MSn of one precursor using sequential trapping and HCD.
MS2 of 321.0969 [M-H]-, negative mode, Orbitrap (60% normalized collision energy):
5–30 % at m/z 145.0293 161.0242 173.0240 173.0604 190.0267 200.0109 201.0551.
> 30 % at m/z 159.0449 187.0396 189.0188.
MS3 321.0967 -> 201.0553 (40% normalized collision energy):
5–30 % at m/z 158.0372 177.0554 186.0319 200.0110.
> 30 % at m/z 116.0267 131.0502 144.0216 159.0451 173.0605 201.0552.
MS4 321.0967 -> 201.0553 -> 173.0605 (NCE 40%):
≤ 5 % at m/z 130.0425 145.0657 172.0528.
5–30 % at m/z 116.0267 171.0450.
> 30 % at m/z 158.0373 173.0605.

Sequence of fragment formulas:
C16H17O7- -(C4H8O4)-> C12H9O3- -(CO)-> C11H9O2-
{"formula": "C16H18O7", "class": "Organoheterocyclic compounds > Naphthopyrans > Naphthopyranones", "smiles": "CC1OC(CCO)CC2(O)C(=O)c3cccc(O)c3C(=O)C12O", "reported_from": "Streptomyces hebeiensis"}
